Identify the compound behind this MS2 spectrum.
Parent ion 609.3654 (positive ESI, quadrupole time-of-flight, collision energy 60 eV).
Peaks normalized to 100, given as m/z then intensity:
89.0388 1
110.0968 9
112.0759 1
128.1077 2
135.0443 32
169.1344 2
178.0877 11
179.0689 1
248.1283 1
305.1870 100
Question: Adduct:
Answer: [2M+H]+
Question: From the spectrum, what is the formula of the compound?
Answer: C17H24N2O3
Question: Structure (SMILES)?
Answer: C1C2C(CCN1CC)OCCN2C(=O)c1cccc(CO)c1
